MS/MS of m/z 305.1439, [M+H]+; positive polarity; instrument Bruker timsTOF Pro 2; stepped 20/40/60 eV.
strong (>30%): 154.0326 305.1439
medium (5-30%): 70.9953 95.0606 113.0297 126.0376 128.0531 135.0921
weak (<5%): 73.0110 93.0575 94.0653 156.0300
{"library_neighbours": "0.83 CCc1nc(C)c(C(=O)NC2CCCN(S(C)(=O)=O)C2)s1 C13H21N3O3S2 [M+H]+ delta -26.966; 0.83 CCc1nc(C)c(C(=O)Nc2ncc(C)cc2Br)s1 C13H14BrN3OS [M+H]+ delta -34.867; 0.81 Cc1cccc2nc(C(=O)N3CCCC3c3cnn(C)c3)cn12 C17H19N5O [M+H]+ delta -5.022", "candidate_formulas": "C15H20N4OS (+2.8 ppm), C14H25ClN2OS (-3.3 ppm), C14H24O5S (+7.2 ppm); 32 CHNOPSFCl formulas within 10 ppm", "formula": "C15H20N4OS", "smiles": "CCc1nc(C)c(C(=O)N2CCCC2c2cnn(C)c2)s1"}
